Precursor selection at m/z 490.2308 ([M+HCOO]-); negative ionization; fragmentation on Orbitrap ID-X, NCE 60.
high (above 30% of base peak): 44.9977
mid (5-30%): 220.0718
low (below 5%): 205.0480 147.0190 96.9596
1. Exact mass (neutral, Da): 445.2325
2. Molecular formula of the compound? C22H31N5O5
3. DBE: 10
4. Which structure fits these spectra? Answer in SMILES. COc1ccc(-c2noc(N3CCC(C(=O)NCCN4CCOCC4)CC3)n2)cc1OC
5. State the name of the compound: 1-[3-(3,4-DIMETHOXYPHENYL)-1,2,4-OXADIAZOL-5-YL]-N-[2-(MORPHOLIN-4-YL)ETHYL]PIPERIDINE-4-CARBOXAMIDE
